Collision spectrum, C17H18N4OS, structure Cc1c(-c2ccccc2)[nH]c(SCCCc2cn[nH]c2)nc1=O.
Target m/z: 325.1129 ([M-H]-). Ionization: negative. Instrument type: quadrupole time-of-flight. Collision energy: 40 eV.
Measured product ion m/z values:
183.056: 23 "C11H7N2O-"
185.072: 372 "C11H9N2O-"
215.029: 221 "C11H7N2OS-"
217.044: 1000 "C11H9N2OS-"
230.051: 35 "C12H10N2OS-"
325.110: 42 "C17H17N4OS-"
CCS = 180.7
